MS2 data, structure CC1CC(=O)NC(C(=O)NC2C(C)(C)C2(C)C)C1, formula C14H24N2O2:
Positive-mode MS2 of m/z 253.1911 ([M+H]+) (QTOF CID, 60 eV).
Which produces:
{"mass_to_charge": [69.0340, 72.0811, 79.0537, 83.0488, 94.0677, 96.0450, 96.0811, 112.0762],
 "relInt": [100, 6, 3, 5, 5, 3, 3, 44]}
Ion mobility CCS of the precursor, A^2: 169.8
